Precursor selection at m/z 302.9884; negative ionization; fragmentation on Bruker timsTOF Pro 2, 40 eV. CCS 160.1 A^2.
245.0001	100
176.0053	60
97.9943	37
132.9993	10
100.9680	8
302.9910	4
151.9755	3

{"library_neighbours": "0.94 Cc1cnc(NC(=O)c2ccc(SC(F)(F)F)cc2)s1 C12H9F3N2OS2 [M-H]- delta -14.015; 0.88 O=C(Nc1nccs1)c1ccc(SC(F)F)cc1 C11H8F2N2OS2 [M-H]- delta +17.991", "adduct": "[M-H]-", "candidate_formulas": "C14H9O4PS (-0.8 ppm), C11H7F3N2OS2 (+1.6 ppm), C9H4F3N4O3P (-5.4 ppm), C6H5F4N4O4P (-9.1 ppm); 75 CHNOPSFCl formulas within 10 ppm", "formula": "C11H7F3N2OS2", "smiles": "O=C(Nc1nccs1)c1ccc(SC(F)(F)F)cc1"}
